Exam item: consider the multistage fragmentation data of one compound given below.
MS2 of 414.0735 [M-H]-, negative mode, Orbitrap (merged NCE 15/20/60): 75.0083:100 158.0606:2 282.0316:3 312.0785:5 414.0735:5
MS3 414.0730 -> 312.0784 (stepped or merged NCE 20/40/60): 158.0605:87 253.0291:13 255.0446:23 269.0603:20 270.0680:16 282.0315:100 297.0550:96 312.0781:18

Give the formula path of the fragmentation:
C21H17ClNO6- -(C3H2O4)-> C18H15ClNO2-
1. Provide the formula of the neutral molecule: C21H18ClNO6
2. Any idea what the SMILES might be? COc1ccc2c(c1)c(CC(=O)OCC(=O)O)c(C)n2C(=O)c1ccc(Cl)cc1
3. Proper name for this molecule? acemetacin
